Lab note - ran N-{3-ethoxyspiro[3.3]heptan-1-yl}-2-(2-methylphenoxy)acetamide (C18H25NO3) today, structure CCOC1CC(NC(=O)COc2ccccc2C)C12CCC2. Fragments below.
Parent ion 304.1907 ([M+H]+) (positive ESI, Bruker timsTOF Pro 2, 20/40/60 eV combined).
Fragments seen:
m/z 77.040=28 "C6H5+"; 80.050=4 "C5H6N+"; 91.055=100 "C7H7+"; 93.071=37 "C7H9+"; 94.068=10; 95.086=18 "C7H11+"; 105.071=7 "C8H9+"; 110.097=19 "C7H12N+"; 111.081=8 "C7H11O+"; 121.066=45 "C8H9O+"; 122.097=46 "C8H12N+"; 166.087=5 "C9H12NO2+"; 201.128=5; 230.155=11 "C15H20NO+"; 258.150=22 "C16H20NO2+"; 304.192=33 "C18H26NO3+"
CCS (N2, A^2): 177.4
